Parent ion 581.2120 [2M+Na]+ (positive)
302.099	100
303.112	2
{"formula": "C14H17NO5", "instrument": "Bruker timsTOF Pro 2", "collision_energy": "20 eV", "ccs": "229.3"}
